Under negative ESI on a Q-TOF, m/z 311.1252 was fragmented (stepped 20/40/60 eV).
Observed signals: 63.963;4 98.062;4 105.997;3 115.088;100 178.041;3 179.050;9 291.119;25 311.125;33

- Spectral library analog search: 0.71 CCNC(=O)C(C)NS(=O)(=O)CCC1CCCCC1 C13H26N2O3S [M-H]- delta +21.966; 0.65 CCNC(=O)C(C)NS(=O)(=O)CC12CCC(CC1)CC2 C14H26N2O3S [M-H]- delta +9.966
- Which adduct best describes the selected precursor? [M-H]-
- What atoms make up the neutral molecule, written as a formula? C12H22F2N2O3S
- Proposed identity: 2-[(2,2-difluorocyclohexyl)methanesulfonamido]-N-ethylpropanamide
- Structure, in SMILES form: CCNC(=O)C(C)NS(=O)(=O)CC1CCCCC1(F)F
